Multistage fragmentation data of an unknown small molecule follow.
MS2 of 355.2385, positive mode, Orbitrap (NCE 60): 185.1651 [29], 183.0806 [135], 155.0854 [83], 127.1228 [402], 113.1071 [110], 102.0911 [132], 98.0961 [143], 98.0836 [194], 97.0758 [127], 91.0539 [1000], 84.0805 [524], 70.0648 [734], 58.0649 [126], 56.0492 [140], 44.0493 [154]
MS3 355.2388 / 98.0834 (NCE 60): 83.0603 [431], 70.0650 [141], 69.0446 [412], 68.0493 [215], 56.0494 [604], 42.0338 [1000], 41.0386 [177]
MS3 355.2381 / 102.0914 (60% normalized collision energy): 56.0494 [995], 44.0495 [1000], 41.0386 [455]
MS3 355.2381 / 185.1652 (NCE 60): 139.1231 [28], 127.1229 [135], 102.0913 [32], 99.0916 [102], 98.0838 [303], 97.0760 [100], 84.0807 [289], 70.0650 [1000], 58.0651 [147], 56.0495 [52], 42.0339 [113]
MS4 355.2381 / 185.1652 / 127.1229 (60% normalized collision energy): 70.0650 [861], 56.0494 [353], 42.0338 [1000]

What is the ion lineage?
C22H31N2O2+, minus C17H21O2 gives C5H10N2+
C22H31N2O2+, minus C17H19NO gives C5H12NO+
C22H31N2O2+, minus C12H10O gives C10H21N2O+, minus C3H6O gives C7H15N2+
How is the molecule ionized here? [M+H]+. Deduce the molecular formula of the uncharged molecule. C22H30N2O2. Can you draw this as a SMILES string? OCCCN1CCN(CCCOc2ccccc2-c2ccccc2)CC1.
